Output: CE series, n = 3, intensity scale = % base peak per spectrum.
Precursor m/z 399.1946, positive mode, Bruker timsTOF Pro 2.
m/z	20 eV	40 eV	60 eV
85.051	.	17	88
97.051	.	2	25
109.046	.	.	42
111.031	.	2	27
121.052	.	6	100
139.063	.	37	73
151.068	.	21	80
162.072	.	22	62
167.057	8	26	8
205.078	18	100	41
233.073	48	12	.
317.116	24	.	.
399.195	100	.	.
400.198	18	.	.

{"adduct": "[M+H]+", "fragments": "317.116 C14H14FN6O2+, 233.073 C12H10FN2O2+, 205.078 C11H10FN2O+, 151.068 C8H8FN2+, 109.046 C7H6F+, 97.051 C3H5N4+, 85.051 C2H5N4+", "formula": "C20H23FN6O2", "smiles": "Cc1ccc(-c2noc(CCC(=O)Nc3ncn(C4CCCCC4)n3)n2)cc1F", "name": "N-(1-cyclohexyl-1H-1,2,4-triazol-3-yl)-3-[3-(3-fluoro-4-methylphenyl)-1,2,4-oxadiazol-5-yl]propanamide"}
